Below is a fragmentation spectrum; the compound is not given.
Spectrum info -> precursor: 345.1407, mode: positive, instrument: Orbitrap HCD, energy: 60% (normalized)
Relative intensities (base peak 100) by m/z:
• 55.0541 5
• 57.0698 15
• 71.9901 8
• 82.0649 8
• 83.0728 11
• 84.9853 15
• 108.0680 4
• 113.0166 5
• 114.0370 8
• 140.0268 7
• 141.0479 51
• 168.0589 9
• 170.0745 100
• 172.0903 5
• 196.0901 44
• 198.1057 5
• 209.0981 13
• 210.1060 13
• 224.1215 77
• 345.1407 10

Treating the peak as [M+H]+ leaves a neutral of 345.1407 - 1.0073 = 344.1334 Da.
formula_candidates=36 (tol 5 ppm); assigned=C14H24N4O2S2; error=-1.9 ppm; rdbe=5
So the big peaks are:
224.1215 C11H18N3S+, loss of C3H7NO2S
210.1060 C10H16N3S+, loss of C4H9NO2S
196.0901 C9H14N3S+, loss of C5H11NO2S
170.0745 C7H12N3S+, loss of C7H13NO2S
141.0479 C6H9N2S+, loss of C8H16N2O2S
84.9853 C2HN2S+, loss of C12H24N2O2S
57.0698 C4H9+, loss of C10H16N4O2S2; butyl cation
Record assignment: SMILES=CC(C)(C)c1nnc(N2CCCC(NS(=O)(=O)C3CC3)C2)s1; formula=C14H24N4O2S2
